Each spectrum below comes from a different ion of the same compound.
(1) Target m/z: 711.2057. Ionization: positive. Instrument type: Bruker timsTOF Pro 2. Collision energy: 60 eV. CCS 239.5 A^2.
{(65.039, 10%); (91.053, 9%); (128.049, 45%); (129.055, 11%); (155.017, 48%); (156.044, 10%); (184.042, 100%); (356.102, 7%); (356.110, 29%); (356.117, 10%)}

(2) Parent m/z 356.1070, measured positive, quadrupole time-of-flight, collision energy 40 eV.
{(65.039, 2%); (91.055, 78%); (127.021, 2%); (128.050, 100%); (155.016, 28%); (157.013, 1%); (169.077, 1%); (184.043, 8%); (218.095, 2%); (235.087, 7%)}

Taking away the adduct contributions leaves 355.0992 from 711.2057 as [2M+H]+, 355.0997 from 356.1070 as [M+H]+.
1. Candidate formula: C18H17N3O3S
2. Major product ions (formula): from the [2M+H]+ precursor, 184.042 C8H10NO2S+; 91.053 C7H7+
3. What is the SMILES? CNS(=O)(=O)c1cccc(CNC(=O)c2ccc3ccccc3n2)c1
